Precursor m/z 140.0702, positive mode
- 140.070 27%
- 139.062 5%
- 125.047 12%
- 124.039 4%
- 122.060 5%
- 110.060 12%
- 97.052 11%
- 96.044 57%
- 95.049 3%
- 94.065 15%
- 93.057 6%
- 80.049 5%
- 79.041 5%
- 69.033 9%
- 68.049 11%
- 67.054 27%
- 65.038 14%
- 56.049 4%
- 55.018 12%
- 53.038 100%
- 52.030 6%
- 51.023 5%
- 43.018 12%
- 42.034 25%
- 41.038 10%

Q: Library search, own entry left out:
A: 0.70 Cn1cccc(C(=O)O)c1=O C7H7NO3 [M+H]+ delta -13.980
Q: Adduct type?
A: [M+H]+
Q: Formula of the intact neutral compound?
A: C7H9NO2
Q: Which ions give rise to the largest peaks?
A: 125.047 C6H7NO2+, 96.044 C5H6NO+, 94.065 C6H8N+
Q: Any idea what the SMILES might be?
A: Cc1c(O)c(=O)ccn1C
Q: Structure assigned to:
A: deferiprone
Q: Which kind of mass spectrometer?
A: Orbitrap ID-X
Q: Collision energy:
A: 60% (normalized)
